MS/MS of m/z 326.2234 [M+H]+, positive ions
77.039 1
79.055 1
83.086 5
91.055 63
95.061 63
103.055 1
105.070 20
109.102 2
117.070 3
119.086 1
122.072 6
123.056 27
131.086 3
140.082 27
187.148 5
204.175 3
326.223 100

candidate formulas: C20H27N3O (+2.2 ppm), C10H28FN9S (-3.4 ppm), C12H31N5O3S (+4.2 ppm), C13H32N3O4P (+9.5 ppm); 16 CHNOPSFCl formulas within 10 ppm
formula: C20H27N3O
fragments: 140.082 C6H10N3O+; 123.056 C6H7N2O+; 105.070 C8H9+; 95.061 C5H7N2+; 91.055 C7H7+
groups: amide; benzene ring; pyrazole
smiles: Cc1cc(CC(=O)NCC2(c3ccccc3)CCCCCC2)n[nH]1
instrument: Bruker timsTOF Pro 2
collision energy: stepped 20/40/60 eV
ccs: 186.7
